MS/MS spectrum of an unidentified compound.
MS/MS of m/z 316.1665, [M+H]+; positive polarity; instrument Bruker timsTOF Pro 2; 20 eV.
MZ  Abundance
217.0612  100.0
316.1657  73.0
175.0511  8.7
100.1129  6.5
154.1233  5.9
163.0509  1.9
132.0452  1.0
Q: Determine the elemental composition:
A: C17H21N3O3
Q: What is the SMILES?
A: CC1(C)CCCN1C(=O)CCn1c(=O)[nH]c(=O)c2ccccc21
